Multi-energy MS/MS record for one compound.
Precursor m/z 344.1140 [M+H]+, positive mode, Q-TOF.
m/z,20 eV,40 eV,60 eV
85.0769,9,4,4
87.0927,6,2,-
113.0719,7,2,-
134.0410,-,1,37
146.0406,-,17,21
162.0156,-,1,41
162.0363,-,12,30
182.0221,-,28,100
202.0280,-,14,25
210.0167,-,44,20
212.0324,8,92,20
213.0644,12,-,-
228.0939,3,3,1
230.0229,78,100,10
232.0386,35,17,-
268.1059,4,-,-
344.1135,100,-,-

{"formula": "C14H13F4N5O", "smiles": "O=C(c1nnn(-c2ccccc2F)c1C(F)(F)F)N1CCNCC1"}
